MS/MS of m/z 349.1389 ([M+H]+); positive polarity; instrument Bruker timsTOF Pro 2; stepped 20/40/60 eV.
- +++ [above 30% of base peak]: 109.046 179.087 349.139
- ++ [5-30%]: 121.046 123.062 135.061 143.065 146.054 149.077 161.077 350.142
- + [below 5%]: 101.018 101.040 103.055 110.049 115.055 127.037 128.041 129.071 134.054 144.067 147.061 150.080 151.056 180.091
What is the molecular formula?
C18H21FN2O2S
Annotated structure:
CC(C)c1cnc(NC(=O)C2(c3ccc(F)cc3)CCOCC2)s1
Which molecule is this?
4-(4-fluorophenyl)-N-[5-(propan-2-yl)-1,3-thiazol-2-yl]oxane-4-carboxamide
